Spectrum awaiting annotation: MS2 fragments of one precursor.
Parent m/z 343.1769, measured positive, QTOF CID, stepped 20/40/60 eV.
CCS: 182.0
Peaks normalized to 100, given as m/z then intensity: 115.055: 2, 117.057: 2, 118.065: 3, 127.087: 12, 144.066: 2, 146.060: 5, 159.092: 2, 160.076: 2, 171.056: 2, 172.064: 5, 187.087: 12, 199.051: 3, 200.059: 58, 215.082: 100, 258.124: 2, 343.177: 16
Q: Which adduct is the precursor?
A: [M+H]+
Q: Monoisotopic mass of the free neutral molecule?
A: 342.1692
Q: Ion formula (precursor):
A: C18H23N4O3+
Q: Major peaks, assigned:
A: 215.082 C12H11N2O2+; 200.059 C11H8N2O2+; 187.087 C11H11N2O+; 172.064 C10H8N2O+; 127.087 C6H11N2O+
Q: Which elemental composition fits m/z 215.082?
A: C12H11N2O2+
Q: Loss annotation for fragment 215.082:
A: C6H12N2O
Q: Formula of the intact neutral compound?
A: C18H22N4O3
Q: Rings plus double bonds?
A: 10
Q: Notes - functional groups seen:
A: amide, lactam, methoxy, benzene ring, piperazine, pyrazole
Q: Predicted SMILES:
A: c1(-c2ccccc2OC)nn(C)cc1C(=O)N1CCN(C)C(=O)C1C
